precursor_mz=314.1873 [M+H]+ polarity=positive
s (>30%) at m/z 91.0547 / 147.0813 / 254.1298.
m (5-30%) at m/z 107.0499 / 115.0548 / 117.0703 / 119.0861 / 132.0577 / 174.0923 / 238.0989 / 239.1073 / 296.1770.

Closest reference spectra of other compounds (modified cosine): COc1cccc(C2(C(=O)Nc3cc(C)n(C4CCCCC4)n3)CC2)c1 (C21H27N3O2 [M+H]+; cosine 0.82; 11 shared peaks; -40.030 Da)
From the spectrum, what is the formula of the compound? C18H23N3O2
What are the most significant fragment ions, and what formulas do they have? 254.1298 C15H16N3O+, 147.0813 C10H11O+, 91.0547 C7H7+
Index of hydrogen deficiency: 9
Q: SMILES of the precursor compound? COc1cccc(C2(C(=O)Nc3nn(C(C)C)cc3C)CC2)c1
MS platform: Bruker timsTOF Pro 2
CE: 40 eV
CCS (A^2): 179.8
